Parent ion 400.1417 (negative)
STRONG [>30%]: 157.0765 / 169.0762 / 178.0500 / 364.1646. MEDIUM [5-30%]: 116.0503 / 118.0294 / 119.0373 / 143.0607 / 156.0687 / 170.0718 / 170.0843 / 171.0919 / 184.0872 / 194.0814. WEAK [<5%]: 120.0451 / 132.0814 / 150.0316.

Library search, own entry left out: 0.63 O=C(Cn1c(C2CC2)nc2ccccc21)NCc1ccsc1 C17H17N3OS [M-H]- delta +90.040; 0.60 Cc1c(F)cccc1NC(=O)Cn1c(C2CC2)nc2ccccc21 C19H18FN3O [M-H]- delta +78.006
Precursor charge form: [M+Cl]-
So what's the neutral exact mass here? 365.1739
Formulas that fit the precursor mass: C16H24ClN7O (-2.2 ppm), C17H19N9O (+2.9 ppm), C21H23N3O3 (-4.5 ppm); 27 CHNOPSFCl formulas within 5 ppm
Provide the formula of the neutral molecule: C21H23N3O3
Fragment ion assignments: 364.1646 C21H22N3O3-; 194.0814 C10H12NO3-; 184.0872 C11H10N3-; 178.0500 C9H8NO3-; 171.0919 C11H11N2-; 170.0843 C11H10N2-; 169.0762 C11H9N2-; 157.0765 C10H9N2-
Canonical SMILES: c1(C(C)NCc2ccc(OC)c(C(=O)OC)c2)ncc(-c2ccccc2)[nH]1
Instrument: Orbitrap ID-X, MSn scans merged into one pseudo-MS2
Which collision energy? stepped or merged NCE 15/20/40/60
